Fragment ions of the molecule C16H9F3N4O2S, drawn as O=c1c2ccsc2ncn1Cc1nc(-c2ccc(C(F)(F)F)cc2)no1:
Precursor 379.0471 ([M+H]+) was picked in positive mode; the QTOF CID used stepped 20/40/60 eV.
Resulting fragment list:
#,mz,int [%],label
1,98.007,3,
2,107.991,2,
3,110.007,3,
4,126.001,15,
5,135.002,58,
6,135.986,4,C6H2NOS+
7,137.017,10,
8,138.001,4,
9,145.027,18,C7H4F3+
10,150.997,4,
11,165.012,49,
12,173.026,3,
13,193.007,19,
14,199.049,27,C9H6F3N2+
15,322.026,5,
16,351.052,3,C15H10F3N4OS+
17,379.047,100,C16H10F3N4O2S+
